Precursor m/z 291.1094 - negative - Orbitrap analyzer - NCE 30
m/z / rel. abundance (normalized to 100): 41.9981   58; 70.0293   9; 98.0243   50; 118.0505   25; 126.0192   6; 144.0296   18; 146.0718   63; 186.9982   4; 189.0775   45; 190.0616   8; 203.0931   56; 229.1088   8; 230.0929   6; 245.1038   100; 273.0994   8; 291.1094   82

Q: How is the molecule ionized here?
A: [M-H]-
Q: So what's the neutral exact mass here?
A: 292.1172
Q: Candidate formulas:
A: C10H20ClF3N2O2 (+0.5 ppm), C11H18F2N4OS (-0.9 ppm), C13H16N4O4 (-1.6 ppm), C15H23Cl2F (+2.0 ppm), C12H19F2N2O2P (+5.0 ppm); 14 CHNOPSFCl formulas within 5 ppm
Q: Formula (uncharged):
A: C13H16N4O4
Q: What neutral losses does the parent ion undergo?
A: CH2O2 (formic acid (or H2O + CO)) to 245.1038
Q: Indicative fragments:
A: 41.9981 = cyanate
Q: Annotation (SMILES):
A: Cc1cc2ncc(C(=O)NCC(C)(O)C(=O)O)c(C)n2n1
